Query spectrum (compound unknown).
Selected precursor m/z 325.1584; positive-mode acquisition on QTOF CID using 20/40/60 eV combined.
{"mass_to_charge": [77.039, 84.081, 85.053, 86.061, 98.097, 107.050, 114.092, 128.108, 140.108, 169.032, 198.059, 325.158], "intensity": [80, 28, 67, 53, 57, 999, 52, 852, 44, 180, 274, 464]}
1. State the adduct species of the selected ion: [M+H]+
2. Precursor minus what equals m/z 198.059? C7H13NO
3. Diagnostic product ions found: 77.039 = phenyl
4. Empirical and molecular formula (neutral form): C16H24N2O3S
5. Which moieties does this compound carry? secondary amine; tertiary amine; benzene ring; morpholine
6. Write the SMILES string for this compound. c1(CNCC2CN(C3CC3)CCO2)ccc(S(C)(=O)=O)cc1
